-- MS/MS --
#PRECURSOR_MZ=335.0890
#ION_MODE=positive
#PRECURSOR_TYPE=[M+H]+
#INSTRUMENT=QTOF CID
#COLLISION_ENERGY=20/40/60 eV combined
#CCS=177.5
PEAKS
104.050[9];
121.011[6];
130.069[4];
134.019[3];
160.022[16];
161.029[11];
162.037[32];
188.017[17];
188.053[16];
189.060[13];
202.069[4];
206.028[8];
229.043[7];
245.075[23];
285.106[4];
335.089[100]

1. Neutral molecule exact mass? 334.0810
2. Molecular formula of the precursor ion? C16H19N2O2S2+
3. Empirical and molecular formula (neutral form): C16H18N2O2S2
4. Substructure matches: amide, benzene ring, thiazole
5. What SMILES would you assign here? CC1CN(C(=O)c2cnc(-c3ccccc3)s2)CC(C)S1=O
6. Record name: 2,6-dimethyl-4-(2-phenyl-1,3-thiazole-5-carbonyl)-1lambda4-thiomorpholin-1-one
